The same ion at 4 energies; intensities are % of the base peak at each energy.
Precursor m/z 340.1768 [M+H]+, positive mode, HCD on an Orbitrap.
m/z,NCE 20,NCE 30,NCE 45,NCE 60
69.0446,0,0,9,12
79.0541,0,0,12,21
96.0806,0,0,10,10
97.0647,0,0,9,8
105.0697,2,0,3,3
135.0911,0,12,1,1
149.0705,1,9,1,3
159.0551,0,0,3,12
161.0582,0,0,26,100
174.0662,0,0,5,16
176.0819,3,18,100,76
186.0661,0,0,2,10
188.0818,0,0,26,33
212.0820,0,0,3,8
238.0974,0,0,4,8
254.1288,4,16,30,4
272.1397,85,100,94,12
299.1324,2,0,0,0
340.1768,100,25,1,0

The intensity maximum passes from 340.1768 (C18H22N5O2+) at low energy to 161.0582 (C8H7N3O+) at high energy.
1. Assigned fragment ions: 272.1397 C15H18N3O2+; 254.1288 C15H16N3O+; 188.0818 C10H10N3O+; 186.0661 C10H8N3O+; 176.0819 C9H10N3O+; 174.0662 C9H8N3O+; 161.0582 C8H7N3O+; 159.0551 C9H7N2O+
2. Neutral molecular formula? C18H21N5O2
3. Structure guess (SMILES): COc1cccc2c(NC3CC(Cn4ccnc4)CC3O)ncnc12
